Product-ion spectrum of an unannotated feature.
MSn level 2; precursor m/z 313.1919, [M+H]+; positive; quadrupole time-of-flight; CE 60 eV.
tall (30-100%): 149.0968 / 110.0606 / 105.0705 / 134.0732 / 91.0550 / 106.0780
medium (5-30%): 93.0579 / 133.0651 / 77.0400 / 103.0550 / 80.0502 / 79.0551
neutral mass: 312.1838
precursor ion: C19H25N2O2+
fragments: 149.0968 C10H13O+, 134.0732 C9H10O+, 133.0651 C9H9O+, 110.0606 C6H8NO+, 106.0780 C8H10+, 105.0705 C8H9+, 93.0579 C6H7N+, 91.0550 C7H7+
diagnostic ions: 91.0550 = benzyl/tropylium; 77.0400 = phenyl
formula: C19H24N2O2
rdbe: 9
groups: methoxy; secondary amine; benzene ring; pyridine
smiles: COc1c(C)cc(CNC2CCOC2c2cccnc2)cc1C
name: (2R,3S)-N-[(4-methoxy-3,5-dimethylphenyl)methyl]-2-(pyridin-3-yl)oxolan-3-amine
